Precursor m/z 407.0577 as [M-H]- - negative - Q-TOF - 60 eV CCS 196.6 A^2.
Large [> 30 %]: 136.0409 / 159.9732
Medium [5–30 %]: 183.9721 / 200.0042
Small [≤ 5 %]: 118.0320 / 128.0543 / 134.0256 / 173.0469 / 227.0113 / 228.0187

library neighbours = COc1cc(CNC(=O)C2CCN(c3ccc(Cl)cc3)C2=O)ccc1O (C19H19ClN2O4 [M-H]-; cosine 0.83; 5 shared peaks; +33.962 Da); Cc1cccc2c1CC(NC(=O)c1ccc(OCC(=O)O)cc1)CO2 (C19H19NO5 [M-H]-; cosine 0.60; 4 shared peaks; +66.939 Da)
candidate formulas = C19H18Cl2N2O4 (+1.5 ppm), C10H8F4N10O4 (-4.0 ppm), C11H21FN2O9S2 (-5.6 ppm), C14H16Cl2F2N6O2 (-7.4 ppm), C12H23ClFN2O6PS (-9.1 ppm); 256 CHNOPSFCl formulas within 10 ppm
formula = C19H18Cl2N2O4
precursor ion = C19H17Cl2N2O4-
smiles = C1CC(C(=O)NCc2ccc(O)c(OC)c2)C(=O)N1c1ccc(Cl)c(Cl)c1
